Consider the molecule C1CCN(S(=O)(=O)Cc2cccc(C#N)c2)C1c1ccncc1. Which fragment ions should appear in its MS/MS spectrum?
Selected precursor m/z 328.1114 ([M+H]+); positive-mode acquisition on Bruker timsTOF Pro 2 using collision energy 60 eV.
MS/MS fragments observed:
79.042,29 [C5H5N+]; 80.050,8 [C5H6N+]; 93.058,86 [C6H7N+]; 105.045,9 [C6H5N2+]; 119.061,100 [C7H7N2+]; 120.080,6 [C8H10N+]; 145.076,8 [C9H9N2+]; 147.092,28 [C9H11N2+]
